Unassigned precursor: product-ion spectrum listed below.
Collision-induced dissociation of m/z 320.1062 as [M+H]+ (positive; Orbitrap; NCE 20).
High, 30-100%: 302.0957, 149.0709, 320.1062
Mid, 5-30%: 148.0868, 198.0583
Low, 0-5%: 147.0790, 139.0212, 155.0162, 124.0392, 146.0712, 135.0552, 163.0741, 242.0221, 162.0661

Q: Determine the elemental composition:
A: C15H17N3O3S
Q: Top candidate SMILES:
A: Cc1ccc(S(=O)(=O)NCCNC(=O)c2ccccn2)cc1
